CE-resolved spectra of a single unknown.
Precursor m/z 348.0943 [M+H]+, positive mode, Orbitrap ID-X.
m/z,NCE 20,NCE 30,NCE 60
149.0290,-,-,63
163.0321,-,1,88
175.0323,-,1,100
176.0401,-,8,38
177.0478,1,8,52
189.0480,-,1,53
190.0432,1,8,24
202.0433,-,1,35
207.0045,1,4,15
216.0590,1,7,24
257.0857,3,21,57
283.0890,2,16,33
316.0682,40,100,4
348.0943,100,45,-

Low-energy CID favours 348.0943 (C15H18N5OS2+), whereas high-energy CID favours 175.0323 (C9H7N2S+).
fragments	316.0682 C14H14N5S2+; 216.0590 C11H10N3S+; 202.0433 C10H8N3S+; 190.0432 C9H8N3S+; 189.0480 C10H9N2S+; 177.0478 C9H9N2S+; 176.0401 C9H8N2S+; 175.0323 C9H7N2S+
formula	C15H17N5OS2
smiles	COCc1nsc(N2CCN(c3nc4ccccc4s3)CC2)n1
